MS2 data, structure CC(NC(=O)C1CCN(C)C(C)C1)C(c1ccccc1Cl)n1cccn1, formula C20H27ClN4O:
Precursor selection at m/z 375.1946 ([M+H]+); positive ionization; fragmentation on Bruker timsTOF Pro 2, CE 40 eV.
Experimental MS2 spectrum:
+++ [above 30% of base peak]: 140.1075 [C8H14NO+] | ++ [5-30%]: 168.0581 [C9H11ClN+]	112.1126 [C7H14N+]	83.0862 [C6H11+] | + [below 5%]: 307.1578 [C17H24ClN2O+]	139.1234 [C8H15N2+]
